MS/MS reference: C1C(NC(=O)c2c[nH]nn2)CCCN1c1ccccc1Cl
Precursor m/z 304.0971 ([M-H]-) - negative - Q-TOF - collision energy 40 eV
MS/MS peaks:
strong (>30%): 304.096 [C14H15ClN5O-] 68.025 [C2H2N3-] 126.012 [C6H5ClN-]
medium (5-30%): 93.021 [C3HN4-] 149.046 [C6H5N4O-] 277.084 [C13H14ClN4O-] 90.037
weak (<5%): 177.078 [C8H9N4O-] 92.050 [C6H6N-] 194.074 [C11H13ClN-] 170.047 107.061 [C6H7N2-]
Collision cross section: 178.8
